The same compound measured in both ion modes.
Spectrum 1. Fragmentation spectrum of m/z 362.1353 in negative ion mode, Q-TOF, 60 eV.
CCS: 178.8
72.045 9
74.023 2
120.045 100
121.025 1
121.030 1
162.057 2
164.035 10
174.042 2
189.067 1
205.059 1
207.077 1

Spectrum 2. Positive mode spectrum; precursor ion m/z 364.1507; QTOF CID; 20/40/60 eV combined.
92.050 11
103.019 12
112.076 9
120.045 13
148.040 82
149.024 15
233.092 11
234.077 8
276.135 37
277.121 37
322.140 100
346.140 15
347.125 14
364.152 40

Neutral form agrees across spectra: 363.1426 from 362.1353 as [M-H]-, 363.1434 from 364.1507 as [M+H]+.
- What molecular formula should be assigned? C17H21N3O6
- Fragment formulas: from the [M-H]- precursor, 164.035 C8H6NO3-, 120.045 C7H6NO-, 72.045 C3H6NO-
- SMILES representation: CC(=O)N(CC(=O)O)CC1CN(C(=O)c2cccc(C(N)=O)c2)CCO1
- Proper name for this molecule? 2-(N-{[4-(3-carbamoylbenzoyl)morpholin-2-yl]methyl}acetamido)acetic acid
